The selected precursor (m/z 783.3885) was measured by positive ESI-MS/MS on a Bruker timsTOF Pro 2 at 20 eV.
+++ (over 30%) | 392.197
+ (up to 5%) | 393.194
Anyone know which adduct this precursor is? [2M+H]+
How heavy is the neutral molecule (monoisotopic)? 391.1896
Proposed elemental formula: C23H25N3O3
